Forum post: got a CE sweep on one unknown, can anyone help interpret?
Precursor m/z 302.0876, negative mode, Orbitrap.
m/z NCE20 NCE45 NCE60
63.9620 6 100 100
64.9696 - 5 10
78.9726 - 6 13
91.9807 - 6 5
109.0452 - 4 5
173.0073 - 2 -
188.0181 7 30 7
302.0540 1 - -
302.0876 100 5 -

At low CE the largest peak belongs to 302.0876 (C13H17FNO4S-); by high CE, 63.9620 (O2S-) is largest.
Question: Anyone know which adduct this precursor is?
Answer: [M-H]-
Question: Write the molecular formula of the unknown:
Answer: C13H18FNO4S
Question: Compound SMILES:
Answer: O=S(=O)(Cc1cccc(F)c1)NCC1(O)CCOCC1
